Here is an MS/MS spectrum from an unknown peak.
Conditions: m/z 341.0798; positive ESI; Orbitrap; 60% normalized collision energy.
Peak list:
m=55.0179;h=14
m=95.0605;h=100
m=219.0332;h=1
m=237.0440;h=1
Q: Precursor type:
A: [M+H]+
Q: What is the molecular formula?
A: C17H13ClN4O2
Q: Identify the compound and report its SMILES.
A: O=C(Cn1cnc(-c2ccc(Cl)cc2)cc1=O)Nc1ccncc1
